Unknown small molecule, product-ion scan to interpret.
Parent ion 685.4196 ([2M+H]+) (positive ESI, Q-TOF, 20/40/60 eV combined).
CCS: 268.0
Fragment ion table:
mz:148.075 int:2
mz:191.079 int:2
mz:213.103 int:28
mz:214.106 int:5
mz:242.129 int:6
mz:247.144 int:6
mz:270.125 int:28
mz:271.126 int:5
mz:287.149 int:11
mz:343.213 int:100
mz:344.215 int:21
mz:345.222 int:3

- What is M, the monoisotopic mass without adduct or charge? 342.2056
- Which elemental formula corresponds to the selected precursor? C38H53N8O4+
- Assigned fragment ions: 343.213 C19H27N4O2+, 287.149 C15H19N4O2+, 270.125 C15H16N3O2+, 247.144 C14H19N2O2+, 242.129 C14H16N3O+, 213.103 C13H13N2O+
- Any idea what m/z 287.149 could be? C15H19N4O2+
- State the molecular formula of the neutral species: C19H26N4O2
- RDBE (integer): 9
- Predicted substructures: amide, benzene ring, pyrazole
- Deduced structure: Cc1cc(C)n(Cc2ccc(C(=O)NCC(=O)NC(C)(C)C)cc2)n1
